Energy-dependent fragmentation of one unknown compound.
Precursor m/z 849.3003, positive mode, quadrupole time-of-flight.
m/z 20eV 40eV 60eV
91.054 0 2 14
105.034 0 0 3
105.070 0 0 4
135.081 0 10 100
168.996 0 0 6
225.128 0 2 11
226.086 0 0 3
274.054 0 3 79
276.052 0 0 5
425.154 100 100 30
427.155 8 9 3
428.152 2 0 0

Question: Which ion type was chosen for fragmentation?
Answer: [2M+H]+
Question: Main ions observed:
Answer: 274.054 C14H12NO3S+; 135.081 C9H11O+; 91.054 C7H7+
Question: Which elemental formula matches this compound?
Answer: C23H24N2O4S
Question: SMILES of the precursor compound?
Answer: COc1ccccc1CCNC(=O)c1cccc(S(=O)(=O)NCc2ccccc2)c1
